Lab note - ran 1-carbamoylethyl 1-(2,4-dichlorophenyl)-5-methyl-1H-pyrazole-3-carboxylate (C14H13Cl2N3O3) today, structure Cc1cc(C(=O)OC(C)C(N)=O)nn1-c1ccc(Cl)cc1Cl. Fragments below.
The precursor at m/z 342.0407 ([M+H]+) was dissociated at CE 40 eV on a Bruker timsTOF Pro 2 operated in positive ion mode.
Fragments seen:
| m/z | rel. int. | ion |
|---|---|---|
| 163.0189 | 5 |  |
| 183.9722 | 4 |  |
| 185.9781 | 4 |  |
| 189.0220 | 11 | C10H6ClN2+ |
| 190.0298 | 27 |  |
| 191.0254 | 7 |  |
| 218.0242 | 5 |  |
| 252.9936 | 100 | C11H7Cl2N2O+ |
CCS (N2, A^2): 173.4
